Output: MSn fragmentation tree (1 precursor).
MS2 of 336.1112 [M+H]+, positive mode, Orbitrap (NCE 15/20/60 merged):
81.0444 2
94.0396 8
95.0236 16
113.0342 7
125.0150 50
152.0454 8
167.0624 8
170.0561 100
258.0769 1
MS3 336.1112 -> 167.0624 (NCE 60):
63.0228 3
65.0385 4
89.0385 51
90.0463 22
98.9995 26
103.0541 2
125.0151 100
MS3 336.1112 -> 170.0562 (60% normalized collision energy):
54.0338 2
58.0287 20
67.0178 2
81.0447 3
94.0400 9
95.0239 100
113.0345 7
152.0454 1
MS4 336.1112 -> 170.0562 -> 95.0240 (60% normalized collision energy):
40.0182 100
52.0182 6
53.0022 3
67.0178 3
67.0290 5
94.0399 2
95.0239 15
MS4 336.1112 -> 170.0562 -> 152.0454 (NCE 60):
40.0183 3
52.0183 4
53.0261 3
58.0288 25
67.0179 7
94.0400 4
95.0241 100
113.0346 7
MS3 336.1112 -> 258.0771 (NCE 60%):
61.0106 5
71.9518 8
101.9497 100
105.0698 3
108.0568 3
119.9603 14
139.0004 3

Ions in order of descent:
C16H19ClN3O3+ -(C6H7N3O3)-> C10H12Cl+
C16H19ClN3O3+ -(C10H11Cl)-> C6H8N3O3+ -(C2H5NO2)-> C4H3N2O+
C16H19ClN3O3+ -(C10H11Cl)-> C6H8N3O3+ -(H2O)-> C6H6N3O2+
- Neutral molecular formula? C16H18ClN3O3
- Suggested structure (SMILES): c1cn(CC(=O)NC(C)(C)Cc2ccccc2Cl)nc1C(=O)O
